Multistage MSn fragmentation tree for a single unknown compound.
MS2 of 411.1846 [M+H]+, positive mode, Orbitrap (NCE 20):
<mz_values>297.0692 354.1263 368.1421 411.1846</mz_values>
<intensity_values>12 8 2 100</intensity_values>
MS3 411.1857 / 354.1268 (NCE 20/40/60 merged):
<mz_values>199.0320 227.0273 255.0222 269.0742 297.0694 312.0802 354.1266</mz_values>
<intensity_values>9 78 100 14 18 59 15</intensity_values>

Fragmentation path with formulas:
C22H27N4O2S+, minus C3H7N gives C19H20N3O2S+
Formula	C22H26N4O2S
Smiles	CC(C)N1C(=O)c2cccnc2Sc2cc(C(=O)N3CCCN(C)CC3)ccc21
